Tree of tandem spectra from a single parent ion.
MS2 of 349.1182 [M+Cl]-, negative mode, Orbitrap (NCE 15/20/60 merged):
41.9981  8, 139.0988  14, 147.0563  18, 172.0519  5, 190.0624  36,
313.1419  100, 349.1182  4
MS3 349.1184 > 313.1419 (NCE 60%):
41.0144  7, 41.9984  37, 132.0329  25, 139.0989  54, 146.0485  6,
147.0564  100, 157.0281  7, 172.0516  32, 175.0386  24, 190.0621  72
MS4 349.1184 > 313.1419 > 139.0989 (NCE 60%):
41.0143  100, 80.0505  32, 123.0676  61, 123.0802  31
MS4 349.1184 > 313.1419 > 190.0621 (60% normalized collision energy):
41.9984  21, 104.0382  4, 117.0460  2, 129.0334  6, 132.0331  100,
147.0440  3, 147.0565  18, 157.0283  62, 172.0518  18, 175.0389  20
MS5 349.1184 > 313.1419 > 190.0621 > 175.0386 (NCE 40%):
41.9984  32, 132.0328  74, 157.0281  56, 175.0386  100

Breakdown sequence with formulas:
C15H18ClN6O2- -(ClH)-> C15H17N6O2- -(C9H6N2O2)-> C6H11N4-
C15H18ClN6O2- -(ClH)-> C15H17N6O2- -(C6H9N3)-> C9H8N3O2- -(CH3)-> C8H5N3O2-
Formula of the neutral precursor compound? C15H18N6O2. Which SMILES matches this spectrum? CC(C)c1n[nH]c(CNC(=O)c2ccc3[nH]c(=O)n(C)c3c2)n1.
